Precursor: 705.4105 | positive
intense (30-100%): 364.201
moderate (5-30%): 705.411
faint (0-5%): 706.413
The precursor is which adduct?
[2M+Na]+
Formula:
C20H27N3O2
MS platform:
Bruker timsTOF Pro 2
Energy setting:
20 eV
Collision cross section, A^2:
273.8
